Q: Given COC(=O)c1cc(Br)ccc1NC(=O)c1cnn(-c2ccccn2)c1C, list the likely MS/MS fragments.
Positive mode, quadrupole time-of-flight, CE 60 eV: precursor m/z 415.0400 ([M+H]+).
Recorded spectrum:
peak(78.0338, 100) [C5H4N+]
peak(131.0605, 14)
peak(145.0405, 37)
peak(158.0716, 7) [C9H8N3+]
peak(167.9446, 8) [C6H3BrN+]
peak(186.0669, 72) [C10H8N3O+]
CCS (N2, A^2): 193.4
